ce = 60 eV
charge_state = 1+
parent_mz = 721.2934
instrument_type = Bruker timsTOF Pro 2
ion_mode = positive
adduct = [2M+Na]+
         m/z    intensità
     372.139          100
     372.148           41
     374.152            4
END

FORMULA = C18H23NO6
RDBE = 8
